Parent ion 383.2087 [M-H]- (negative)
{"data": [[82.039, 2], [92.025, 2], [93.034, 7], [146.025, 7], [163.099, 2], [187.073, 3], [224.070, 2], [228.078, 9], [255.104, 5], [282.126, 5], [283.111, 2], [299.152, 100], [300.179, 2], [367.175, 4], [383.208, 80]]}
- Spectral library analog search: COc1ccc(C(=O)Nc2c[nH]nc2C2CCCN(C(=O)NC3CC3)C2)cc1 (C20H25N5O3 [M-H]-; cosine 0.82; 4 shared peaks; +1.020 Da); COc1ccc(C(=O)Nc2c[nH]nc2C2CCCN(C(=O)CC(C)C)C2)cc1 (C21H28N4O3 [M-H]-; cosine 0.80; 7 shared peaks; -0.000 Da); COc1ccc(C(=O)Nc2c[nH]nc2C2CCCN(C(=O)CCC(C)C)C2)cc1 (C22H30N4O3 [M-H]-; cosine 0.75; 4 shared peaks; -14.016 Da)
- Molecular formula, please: C21H28N4O3
- Which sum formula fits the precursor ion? C21H27N4O3-
- Groups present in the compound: amide, methoxy, benzene ring, piperidine, pyrazole
- Structure, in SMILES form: CCCCC(=O)N1CCCC(c2n[nH]cc2NC(=O)c2ccc(OC)cc2)C1
- Which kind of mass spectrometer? Bruker timsTOF Pro 2
- Energy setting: 20/40/60 eV combined
- CCS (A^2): 207.0
